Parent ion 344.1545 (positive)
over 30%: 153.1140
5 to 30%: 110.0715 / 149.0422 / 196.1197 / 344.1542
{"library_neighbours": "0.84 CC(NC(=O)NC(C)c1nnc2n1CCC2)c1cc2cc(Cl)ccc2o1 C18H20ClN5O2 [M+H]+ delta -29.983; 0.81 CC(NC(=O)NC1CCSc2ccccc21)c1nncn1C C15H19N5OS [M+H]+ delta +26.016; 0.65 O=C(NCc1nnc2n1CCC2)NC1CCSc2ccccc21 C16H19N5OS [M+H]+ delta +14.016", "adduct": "[M+H]+", "candidate_formulas": "C9H23ClFN9S (+0.7 ppm), C17H21N5OS (+1.6 ppm), C9H17F4N9O (-5.8 ppm), C9H19F6N5O2 (+8.5 ppm); 50 CHNOPSFCl formulas within 10 ppm", "formula": "C17H21N5OS", "precursor_ion": "C17H22N5OS+", "fragments": "196.1197 C8H14N5O+, 153.1140 C7H13N4+, 149.0422 C9H9S+, 110.0715 C5H8N3+", "smiles": "CN(Cc1nnc2n1CCC2)C(=O)NC1CCSc2ccccc21", "instrument": "Bruker timsTOF Pro 2", "collision_energy": "20 eV", "ccs": "184.5"}
